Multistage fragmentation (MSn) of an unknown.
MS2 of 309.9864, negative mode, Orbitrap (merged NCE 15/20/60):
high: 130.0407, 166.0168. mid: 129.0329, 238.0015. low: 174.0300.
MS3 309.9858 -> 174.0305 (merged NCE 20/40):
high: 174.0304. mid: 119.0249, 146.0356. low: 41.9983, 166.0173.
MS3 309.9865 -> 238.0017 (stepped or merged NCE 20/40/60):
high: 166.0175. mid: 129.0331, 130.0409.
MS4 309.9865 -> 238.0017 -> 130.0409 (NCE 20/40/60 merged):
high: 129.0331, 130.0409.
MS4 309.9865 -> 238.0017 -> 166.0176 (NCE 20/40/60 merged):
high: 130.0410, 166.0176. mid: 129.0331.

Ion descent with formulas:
C11H5ClN3O6- -(C3HClO4)-> C8H4N3O2-
C11H5ClN3O6- -(C2O3)-> C9H5ClN3O3- -(C2HClO3)-> C7H4N3-
C11H5ClN3O6- -(C2O3)-> C9H5ClN3O3- -(C2O3)-> C7H5ClN3-
- What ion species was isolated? [M-H]-
- Provide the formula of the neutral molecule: C11H6ClN3O6
- Class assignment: Amino acids, peptides, and analogues
- Structure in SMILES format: N#Cc1cc(NC(=O)C(=O)O)c(Cl)c(NC(=O)C(=O)O)c1
- Common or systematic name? Lodoxamide
